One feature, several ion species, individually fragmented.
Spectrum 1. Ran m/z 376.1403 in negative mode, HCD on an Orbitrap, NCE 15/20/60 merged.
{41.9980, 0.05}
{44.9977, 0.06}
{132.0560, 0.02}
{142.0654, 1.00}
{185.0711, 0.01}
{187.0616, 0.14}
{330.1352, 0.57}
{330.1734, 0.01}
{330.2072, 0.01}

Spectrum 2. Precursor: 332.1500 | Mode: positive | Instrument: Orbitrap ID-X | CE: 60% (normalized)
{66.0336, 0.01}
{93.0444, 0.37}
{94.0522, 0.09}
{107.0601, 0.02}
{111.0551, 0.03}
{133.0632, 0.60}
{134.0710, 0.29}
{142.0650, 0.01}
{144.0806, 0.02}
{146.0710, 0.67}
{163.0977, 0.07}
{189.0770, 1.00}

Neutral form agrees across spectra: 331.1421 from 376.1403 as [M+HCOO]-, 331.1427 from 332.1500 as [M+H]+.
1. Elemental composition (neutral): C19H17N5O
2. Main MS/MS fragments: from the [M+HCOO]- precursor, 330.1352 C19H16N5O-; 187.0616 C9H7N4O-; 142.0654 C10H8N-; 41.9980 CNO-
3. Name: 1-naphthalen-1-yl-3-[2-([1,2,4]triazolo[4,3-a]pyridin-3-yl)ethyl]urea
4. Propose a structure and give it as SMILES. O=C(NCCc1nnc2ccccn12)Nc1cccc2ccccc12
